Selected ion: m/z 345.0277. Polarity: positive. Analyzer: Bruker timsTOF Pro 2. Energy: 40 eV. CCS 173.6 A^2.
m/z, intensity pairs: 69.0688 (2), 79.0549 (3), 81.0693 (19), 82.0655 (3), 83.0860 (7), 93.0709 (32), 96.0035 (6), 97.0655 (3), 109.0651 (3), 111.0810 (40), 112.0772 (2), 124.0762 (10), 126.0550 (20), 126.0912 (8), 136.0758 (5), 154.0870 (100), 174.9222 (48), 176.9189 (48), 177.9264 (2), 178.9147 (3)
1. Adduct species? [M+H]+
2. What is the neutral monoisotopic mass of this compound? 344.0194
3. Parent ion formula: C13H18BrN2O2S+
4. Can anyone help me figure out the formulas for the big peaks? 174.9222 C5H4BrS+, 154.0870 C8H12NO2+, 126.0912 C7H12NO+, 126.0550 C6H8NO2+, 124.0762 C7H10NO+, 111.0810 C7H11O+, 93.0709 C7H9+, 81.0693 C6H9+
5. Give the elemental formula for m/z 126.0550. C6H8NO2+
6. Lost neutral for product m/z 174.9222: C8H14N2O2
7. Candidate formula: C13H17BrN2O2S
8. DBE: 6
9. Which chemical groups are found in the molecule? urea, pyrrolidine, thiophene, aryl bromide
10. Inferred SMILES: O=C(NCc1ccc(Br)s1)N1CCC2(CCOC2)C1
